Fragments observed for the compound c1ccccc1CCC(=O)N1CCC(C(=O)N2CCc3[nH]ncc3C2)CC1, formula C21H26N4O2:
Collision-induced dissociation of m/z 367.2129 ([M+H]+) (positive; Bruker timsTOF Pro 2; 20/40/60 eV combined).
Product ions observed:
82.065 5 C5H8N+
84.081 25 C5H10N+
91.054 8 C7H7+
94.066 5 C6H8N+
95.061 6 C5H7N2+
103.054 3 C8H7+
105.070 29 C8H9+
109.076 8 C6H9N2+
112.076 82 C6H10NO+
124.087 38 C6H10N3+
200.118 13 C12H14N3+
217.144 4 C12H17N4+
218.130 14 C12H16N3O+
235.156 38 C12H19N4O+
244.133 3 C15H18NO2+
367.213 100 C21H27N4O2+
